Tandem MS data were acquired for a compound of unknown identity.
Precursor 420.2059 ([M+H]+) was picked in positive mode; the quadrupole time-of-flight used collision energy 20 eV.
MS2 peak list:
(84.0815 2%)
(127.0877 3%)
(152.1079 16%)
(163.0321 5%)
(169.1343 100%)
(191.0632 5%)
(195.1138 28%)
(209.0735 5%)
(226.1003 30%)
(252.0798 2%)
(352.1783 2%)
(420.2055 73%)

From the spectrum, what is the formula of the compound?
C22H30ClN3O3
Any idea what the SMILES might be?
O=C(NCC1(c2ccc(Cl)cc2)CCOCC1)NC1CCN(C(=O)C2CC2)CC1
What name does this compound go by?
3-{[4-(4-chlorophenyl)oxan-4-yl]methyl}-1-(1-cyclopropanecarbonylpiperidin-4-yl)urea
